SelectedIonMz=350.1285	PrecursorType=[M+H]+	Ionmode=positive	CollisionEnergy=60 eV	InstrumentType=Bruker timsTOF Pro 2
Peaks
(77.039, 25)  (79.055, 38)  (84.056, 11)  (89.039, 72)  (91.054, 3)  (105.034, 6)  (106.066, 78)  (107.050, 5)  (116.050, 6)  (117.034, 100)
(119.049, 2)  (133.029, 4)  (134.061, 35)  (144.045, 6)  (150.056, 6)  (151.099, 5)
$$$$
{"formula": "C15H19N5O3S", "groups": "amide; sulfonamide; benzene ring; pyrrolidine", "smiles": "Cc1ccc(S(=O)(=O)N2CCCC2c2nncn2C)cc1C(N)=O"}
